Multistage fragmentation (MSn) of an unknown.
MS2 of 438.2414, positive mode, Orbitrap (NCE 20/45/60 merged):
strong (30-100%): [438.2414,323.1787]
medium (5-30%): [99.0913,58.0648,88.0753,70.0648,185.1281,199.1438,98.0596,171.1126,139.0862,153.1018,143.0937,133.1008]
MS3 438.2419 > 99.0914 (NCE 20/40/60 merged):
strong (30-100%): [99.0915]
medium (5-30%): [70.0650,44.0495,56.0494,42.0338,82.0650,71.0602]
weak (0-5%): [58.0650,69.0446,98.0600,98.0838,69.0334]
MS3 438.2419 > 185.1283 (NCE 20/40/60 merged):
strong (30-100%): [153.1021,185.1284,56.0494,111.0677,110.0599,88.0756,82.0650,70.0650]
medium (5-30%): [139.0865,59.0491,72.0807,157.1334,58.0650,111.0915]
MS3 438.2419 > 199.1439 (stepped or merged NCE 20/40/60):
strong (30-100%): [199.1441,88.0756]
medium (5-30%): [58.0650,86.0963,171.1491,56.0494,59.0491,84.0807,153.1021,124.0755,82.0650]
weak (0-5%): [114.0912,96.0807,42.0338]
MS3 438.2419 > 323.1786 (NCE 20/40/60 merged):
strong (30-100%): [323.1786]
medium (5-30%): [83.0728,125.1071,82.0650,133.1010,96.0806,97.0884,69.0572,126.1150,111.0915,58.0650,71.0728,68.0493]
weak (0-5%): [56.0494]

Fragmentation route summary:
C22H36N3O4S+ -(C17H25NO4S)-> C5H11N2+
C22H36N3O4S+ -(C13H19NO2S)-> C9H17N2O2+
C22H36N3O4S+ -(C12H17NO2S)-> C10H19N2O2+
C22H36N3O4S+ -(C5H9NO2)-> C17H27N2O2S+
PRECURSOR_TYPE: [M+H]+. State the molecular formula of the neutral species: C22H35N3O4S. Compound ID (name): 1-(2-METHOXYETHYL)-3-[4-(2,3,5,6-TETRAMETHYLBENZENESULFONYL)-1,4-DIAZEPAN-1-YL]PYRROLIDIN-2-ONE. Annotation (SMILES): COCCN1CCC(N2CCCN(S(=O)(=O)c3c(C)c(C)cc(C)c3C)CC2)C1=O.
